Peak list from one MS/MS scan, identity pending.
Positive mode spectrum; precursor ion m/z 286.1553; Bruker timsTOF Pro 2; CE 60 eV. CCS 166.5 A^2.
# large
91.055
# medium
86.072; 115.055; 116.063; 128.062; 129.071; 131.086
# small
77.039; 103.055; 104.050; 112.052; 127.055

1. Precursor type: [M+H]+
2. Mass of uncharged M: 285.1477
3. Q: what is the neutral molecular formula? C16H19N3O2
4. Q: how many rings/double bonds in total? 9
5. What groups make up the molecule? amide; benzene ring
6. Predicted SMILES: CC(=O)NCCc1noc(C(c2ccccc2)C2CC2)n1
